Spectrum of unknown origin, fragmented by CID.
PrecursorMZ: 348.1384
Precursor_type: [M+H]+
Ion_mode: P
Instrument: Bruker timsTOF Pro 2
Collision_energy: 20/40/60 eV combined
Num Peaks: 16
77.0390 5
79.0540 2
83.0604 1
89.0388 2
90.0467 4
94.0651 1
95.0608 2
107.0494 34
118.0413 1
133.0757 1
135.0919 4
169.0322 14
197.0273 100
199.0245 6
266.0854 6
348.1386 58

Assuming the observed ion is [M+H]+, M is 348.1384 - 1.0073 = 347.1311 Da.
formula_candidates=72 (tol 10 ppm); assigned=C17H21N3O3S; error=+2.2 ppm; rdbe=9
How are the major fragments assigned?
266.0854 C13H16NO3S+, loss of C4H6N2
197.0273 C9H9O3S+, loss of C8H13N3
169.0322 C8H9O2S+, loss of C9H13N3O
135.0919 C8H11N2+, loss of C9H11NO3S
90.0467 C7H6+, loss of C10H16N3O3S
77.0390 C6H5+, loss of C11H17N3O3S; phenyl
Structural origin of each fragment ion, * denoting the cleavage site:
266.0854 *C1CCCN1C(=O)c1cc(S(C)(=O)=O)ccc1C
197.0273 *C(=O)c1cc(S(C)(=O)=O)ccc1C
169.0322 *c1cc(S(C)(=O)=O)ccc1C
135.0919 *CCCC(*)c1cnn(C)c1
Answer: C17H21N3O3S, Cc1ccc(S(C)(=O)=O)cc1C(=O)N1CCCC1c1cnn(C)c1
